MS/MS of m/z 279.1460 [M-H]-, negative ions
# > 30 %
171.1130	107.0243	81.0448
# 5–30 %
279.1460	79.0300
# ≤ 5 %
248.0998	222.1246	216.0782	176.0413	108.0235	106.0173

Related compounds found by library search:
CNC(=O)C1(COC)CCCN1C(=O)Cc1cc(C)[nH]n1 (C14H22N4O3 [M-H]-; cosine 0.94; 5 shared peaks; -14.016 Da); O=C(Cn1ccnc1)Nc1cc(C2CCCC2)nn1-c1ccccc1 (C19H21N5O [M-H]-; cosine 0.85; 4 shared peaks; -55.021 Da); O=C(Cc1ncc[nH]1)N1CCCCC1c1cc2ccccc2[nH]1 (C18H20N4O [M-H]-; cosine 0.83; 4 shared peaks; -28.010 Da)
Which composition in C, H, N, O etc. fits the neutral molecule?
C13H20N4O3
Assigned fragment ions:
171.1130 C8H15N2O2-, 107.0243 C5H3N2O-, 81.0448 C4H5N2-
Give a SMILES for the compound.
CNC(=O)C1(COC)CCCN1C(=O)Cc1ccn[nH]1
Which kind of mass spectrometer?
Bruker timsTOF Pro 2
Collision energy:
20/40/60 eV combined
CCS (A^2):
182.8
